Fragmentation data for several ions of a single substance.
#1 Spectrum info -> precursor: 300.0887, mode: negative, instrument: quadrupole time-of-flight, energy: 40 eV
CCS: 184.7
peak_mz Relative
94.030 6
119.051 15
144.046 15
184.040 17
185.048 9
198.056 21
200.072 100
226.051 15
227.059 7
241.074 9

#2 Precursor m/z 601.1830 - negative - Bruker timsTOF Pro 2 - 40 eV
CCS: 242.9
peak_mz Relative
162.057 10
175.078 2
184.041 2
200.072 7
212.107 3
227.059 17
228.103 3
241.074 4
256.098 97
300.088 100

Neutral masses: 301.0960 from 300.0887 as [M-H]-, 301.0951 from 601.1830 as [2M-H]-.
Formula	C16H15NO5
Fragments	from the [M-H]- precursor, 226.051 C13H8NO3-; 200.072 C12H10NO2-; 198.056 C12H8NO2-; 144.046 C9H6NO-; 119.051 C8H7O-
Smiles	Cc1oc(CNC(=O)c2ccc3c(c2)CCO3)cc1C(=O)O
